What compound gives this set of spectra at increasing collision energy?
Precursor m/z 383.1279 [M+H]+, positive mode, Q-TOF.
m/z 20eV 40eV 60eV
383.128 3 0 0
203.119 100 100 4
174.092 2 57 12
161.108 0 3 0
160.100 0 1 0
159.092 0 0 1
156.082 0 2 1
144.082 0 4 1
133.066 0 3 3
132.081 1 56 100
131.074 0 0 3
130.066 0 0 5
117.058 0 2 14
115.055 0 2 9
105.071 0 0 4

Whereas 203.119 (C12H15N2O+) is the most intense fragment under gentle conditions, 132.081 (C9H10N+) prevails under harsh ones.
1. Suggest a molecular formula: C20H19ClN4O2
2. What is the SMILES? CC(=O)Nc1cccc2c1CCN(Cc1nc(-c3ccc(Cl)cc3)no1)C2
3. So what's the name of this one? N-(2-{[3-(4-chlorophenyl)-1,2,4-oxadiazol-5-yl]methyl}-1,2,3,4-tetrahydroisoquinolin-5-yl)acetamide
